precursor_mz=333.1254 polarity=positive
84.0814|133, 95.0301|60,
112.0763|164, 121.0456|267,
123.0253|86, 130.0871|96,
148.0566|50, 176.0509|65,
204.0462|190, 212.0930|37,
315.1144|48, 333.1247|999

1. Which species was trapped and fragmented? [M+H]+
2. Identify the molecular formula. C17H17FN2O4
3. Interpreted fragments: 204.0462 C11H7FNO2+; 112.0763 C6H10NO+; 84.0814 C5H10N+
4. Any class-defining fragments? 84.0814 = tetrahydropyridinium (piperidine type)
5. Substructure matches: carboxylic acid; amide; benzene ring; piperidine; aryl fluoride
6. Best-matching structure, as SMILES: c1(CC(=O)N2CCCC(C(=O)O)C2)coc(-c2ccc(F)cc2)n1
7. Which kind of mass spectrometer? Bruker timsTOF Pro 2
8. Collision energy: 20/40/60 eV combined
9. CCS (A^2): 175.9
